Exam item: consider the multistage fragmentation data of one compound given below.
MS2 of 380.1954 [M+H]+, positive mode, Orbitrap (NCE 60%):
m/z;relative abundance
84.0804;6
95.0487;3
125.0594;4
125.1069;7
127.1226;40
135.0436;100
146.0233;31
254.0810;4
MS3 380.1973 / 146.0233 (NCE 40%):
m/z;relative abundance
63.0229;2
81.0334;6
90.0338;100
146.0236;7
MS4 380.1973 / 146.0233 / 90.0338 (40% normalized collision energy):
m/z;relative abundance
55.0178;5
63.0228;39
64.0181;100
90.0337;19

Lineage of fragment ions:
C22H26N3O3+, minus C14H22N2O gives C8H4NO2+, minus C2O2 gives C6H4N+
1. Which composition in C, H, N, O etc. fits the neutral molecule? C22H25N3O3
2. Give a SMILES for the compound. COc1ccc(C(=O)Nc2ccccc2C(=O)N2CCN3CCCC3C2)cc1
